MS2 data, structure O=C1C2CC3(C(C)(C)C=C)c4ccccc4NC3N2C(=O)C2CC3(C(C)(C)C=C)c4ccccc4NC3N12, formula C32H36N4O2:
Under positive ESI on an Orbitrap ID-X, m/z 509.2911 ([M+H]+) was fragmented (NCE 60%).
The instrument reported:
69.070 10
130.065 100
144.081 10
156.081 8
183.104 12
196.112 7
198.128 60
271.123 12
